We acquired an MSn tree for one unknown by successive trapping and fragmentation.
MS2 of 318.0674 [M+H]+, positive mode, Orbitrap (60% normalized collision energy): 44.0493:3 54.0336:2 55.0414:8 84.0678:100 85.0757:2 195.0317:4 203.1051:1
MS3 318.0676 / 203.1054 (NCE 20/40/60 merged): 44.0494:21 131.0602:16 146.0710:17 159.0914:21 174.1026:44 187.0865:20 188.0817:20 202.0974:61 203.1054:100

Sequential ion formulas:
C12H17ClN3O3S+, minus CH4ClO2S gives C11H13N3O+
1. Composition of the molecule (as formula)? C12H16ClN3O3S
2. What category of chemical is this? Benzene and substituted derivatives / Sulfanilides
3. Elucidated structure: Cc1c(OCC2=NCCN2)ccc(Cl)c1NS(C)(=O)=O
4. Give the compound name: Dabuzalgron
